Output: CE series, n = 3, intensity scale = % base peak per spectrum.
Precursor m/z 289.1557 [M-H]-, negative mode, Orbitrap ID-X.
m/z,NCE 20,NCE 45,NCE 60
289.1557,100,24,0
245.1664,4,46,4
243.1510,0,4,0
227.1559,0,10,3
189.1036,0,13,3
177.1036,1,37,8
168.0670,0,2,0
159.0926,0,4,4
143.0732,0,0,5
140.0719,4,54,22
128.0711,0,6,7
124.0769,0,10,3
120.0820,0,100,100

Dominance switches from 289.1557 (C16H21N2O3-) to 120.0820 (C8H10N-) across the collision energy range.
{"fragments": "245.1664 C15H21N2O-; 227.1559 C15H19N2-; 189.1036 C11H13N2O-; 177.1036 C10H13N2O-; 140.0719 C7H10NO2-; 120.0820 C8H10N-", "formula": "C16H22N2O3", "smiles": "Cc1ccc(NC(=O)CN2CCC(C(=O)O)CC2)c(C)c1"}
